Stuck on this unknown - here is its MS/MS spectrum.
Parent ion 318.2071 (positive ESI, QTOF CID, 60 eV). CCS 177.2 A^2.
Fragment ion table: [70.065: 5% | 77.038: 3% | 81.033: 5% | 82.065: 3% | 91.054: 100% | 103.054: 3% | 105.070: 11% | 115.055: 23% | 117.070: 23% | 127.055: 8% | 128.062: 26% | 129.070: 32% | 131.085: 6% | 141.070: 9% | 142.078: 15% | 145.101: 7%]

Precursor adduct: [M+H]+. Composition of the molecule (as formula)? C19H27NO3. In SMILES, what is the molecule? CCOC1CC(C(=O)N2CCC(c3ccccc3)C(CO)C2)C1. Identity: [(3R,4R)-1-(3-ethoxycyclobutanecarbonyl)-4-phenylpiperidin-3-yl]methanol.
